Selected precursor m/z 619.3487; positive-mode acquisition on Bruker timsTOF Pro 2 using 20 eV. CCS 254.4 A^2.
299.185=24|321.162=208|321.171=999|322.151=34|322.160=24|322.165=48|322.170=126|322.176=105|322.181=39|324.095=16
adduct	[2M+Na]+
formula	C17H22N4O
